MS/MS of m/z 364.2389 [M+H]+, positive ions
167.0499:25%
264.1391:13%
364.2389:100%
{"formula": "C20H30FN3O2", "smiles": "CCOc1c(F)cccc1C(=O)N1CCC(CN2CCN(C)CC2)CC1", "instrument": "Orbitrap ID-X", "collision_energy": "20% (normalized)"}
